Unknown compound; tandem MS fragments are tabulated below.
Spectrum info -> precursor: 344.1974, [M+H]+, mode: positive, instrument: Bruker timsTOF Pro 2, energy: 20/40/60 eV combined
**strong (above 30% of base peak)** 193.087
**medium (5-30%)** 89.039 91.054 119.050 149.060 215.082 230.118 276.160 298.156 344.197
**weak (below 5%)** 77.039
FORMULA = C19H25N3O3
SMILES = CCOCc1cc(C(=O)N2CCCC(n3ccnc3)C2)ccc1OC
